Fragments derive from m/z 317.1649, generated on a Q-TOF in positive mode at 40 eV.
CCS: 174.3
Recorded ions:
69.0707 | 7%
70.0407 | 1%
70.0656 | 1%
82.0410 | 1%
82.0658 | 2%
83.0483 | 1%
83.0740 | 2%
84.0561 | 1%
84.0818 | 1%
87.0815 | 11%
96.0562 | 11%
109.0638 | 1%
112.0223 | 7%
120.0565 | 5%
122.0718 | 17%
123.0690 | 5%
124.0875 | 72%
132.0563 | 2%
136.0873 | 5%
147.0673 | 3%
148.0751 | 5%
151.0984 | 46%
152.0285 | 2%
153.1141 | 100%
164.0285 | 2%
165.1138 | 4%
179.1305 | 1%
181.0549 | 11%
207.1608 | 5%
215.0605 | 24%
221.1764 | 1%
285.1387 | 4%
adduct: [M+H]+
neutral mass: 316.1569
precursor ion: C13H25N4O3S+
fragments: 215.0605 C7H11N4O2S+, 181.0549 C7H9N4S+, 153.1141 C7H13N4+, 151.0984 C7H11N4+, 124.0875 C6H10N3+, 122.0718 C6H8N3+, 96.0562 C4H6N3+, 87.0815 C5H11O+
formula: C13H24N4O3S
rdbe: 4
groups: methoxy; sulfonamide; piperidine
smiles: COC(CS(=O)(=O)N1CCCC(c2nnc[nH]2)C1)C(C)C
